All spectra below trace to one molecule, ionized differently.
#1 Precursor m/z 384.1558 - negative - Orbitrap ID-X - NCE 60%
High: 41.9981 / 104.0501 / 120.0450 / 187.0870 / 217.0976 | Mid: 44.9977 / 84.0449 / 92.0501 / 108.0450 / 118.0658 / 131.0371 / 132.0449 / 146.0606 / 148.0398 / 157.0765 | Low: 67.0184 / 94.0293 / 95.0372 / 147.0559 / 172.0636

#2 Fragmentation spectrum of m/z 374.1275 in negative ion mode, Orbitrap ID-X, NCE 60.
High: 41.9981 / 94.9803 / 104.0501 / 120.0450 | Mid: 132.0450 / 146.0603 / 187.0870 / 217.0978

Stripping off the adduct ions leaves 339.1576 from 384.1558 as [M+HCOO]-, 339.1581 from 374.1275 as [M+Cl]-.
Q: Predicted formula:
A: C19H21N3O3
Q: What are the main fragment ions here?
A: from the [M+Cl]- precursor, 217.0978 C12H13N2O2-, 187.0870 C11H11N2O-, 120.0450 C7H6NO-, 104.0501 C7H6N-, 41.9981 CNO-
Q: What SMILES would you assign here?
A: c1cncc(CC(NC(=O)c2ccccc2)C(=O)NC2CCOC2)c1
